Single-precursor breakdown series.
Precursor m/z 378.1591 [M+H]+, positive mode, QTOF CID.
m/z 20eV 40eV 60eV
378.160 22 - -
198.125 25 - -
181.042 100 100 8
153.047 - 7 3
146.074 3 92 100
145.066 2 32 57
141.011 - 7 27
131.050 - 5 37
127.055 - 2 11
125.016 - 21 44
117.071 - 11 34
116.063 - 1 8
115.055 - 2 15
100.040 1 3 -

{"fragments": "198.125 C9H16N3O2+, 181.042 C10H10ClO+, 145.066 C10H9O+, 141.011 C7H6ClO+, 131.050 C9H7O+, 127.055 C10H7+, 125.016 C7H6Cl+, 117.071 C9H9+", "formula": "C19H24ClN3O3", "smiles": "CC(C)(C)c1noc(CCC(=O)NC2CCCOc3c(Cl)cccc32)n1"}
